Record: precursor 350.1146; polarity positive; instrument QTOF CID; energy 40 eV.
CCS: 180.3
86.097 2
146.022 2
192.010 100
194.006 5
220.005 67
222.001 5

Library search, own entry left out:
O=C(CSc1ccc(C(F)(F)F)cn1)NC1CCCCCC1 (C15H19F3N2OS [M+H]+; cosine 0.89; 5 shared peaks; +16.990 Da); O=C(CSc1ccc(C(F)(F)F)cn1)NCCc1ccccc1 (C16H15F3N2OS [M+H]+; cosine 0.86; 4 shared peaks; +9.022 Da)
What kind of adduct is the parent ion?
[M+H]+
Neutral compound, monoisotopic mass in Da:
349.1072
Which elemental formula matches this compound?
C14H18F3N3O2S
Fragment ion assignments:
220.005 C8H5F3NOS+, 192.010 C7H5F3NS+
Best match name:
3,3-dimethyl-2-(2-{[5-(trifluoromethyl)pyridin-2-yl]sulfanyl}acetamido)butanamide
Structure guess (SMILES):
FC(F)(F)c1ccc(SCC(=O)NC(C(N)=O)C(C)(C)C)nc1
